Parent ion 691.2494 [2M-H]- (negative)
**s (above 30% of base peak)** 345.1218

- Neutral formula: C17H14N8O
- MS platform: Bruker timsTOF Pro 2
- Energy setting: 20 eV
- Collision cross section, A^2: 256.0
